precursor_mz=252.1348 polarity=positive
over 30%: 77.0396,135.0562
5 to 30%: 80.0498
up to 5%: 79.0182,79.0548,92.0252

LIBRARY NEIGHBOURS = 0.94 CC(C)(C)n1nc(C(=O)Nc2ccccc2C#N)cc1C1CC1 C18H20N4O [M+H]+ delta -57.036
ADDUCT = [M+H]+
CANDIDATE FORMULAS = C12H17N3O3 (+2.1 ppm), C10H19F2N3S (+3.0 ppm), C11H22ClNO3 (-5.2 ppm), C7H18ClN7O (+5.5 ppm); 9 CHNOPSFCl formulas within 10 ppm
FORMULA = C12H17N3O3
RDBE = 6
SMILES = CCN(CCC(=O)O)C(=O)c1cc(C2CC2)[nH]n1
INSTRUMENT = Bruker timsTOF Pro 2
COLLISION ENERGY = 60 eV
CCS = 157.2
